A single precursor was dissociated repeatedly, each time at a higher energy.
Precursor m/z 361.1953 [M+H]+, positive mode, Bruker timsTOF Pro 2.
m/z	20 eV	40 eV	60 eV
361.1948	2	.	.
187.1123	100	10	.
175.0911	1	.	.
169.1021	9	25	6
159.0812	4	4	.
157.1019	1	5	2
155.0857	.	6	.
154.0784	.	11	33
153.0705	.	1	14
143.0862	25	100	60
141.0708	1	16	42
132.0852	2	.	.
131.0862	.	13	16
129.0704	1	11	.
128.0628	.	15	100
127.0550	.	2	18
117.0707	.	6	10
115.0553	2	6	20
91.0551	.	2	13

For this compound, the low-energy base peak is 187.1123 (C13H15O+) and the high-energy base peak is 128.0628 (C10H8+).
Top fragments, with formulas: 187.1123 C13H15O+; 169.1021 C13H13+; 154.0784 C12H10+; 153.0705 C12H9+; 143.0862 C11H11+; 141.0708 C11H9+; 131.0862 C10H11+; 129.0704 C10H9+. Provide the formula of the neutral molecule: C20H28N2O2S. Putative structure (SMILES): CCSC1(CNC(=O)NC2c3ccccc3CC23CCOCC3)CC1.
